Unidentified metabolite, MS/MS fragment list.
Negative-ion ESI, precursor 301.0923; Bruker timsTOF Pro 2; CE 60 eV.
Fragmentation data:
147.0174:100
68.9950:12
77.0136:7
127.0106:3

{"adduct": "[M-H]-", "neutral_mass": "302.0991", "precursor_ion": "C12H12F3N4O2-", "formula": "C12H13F3N4O2", "groups": "amide, lactam, pyrimidine, trifluoromethyl", "smiles": "CN1CC(NC(=O)c2cnc(C(F)(F)F)nc2)CCC1=O"}
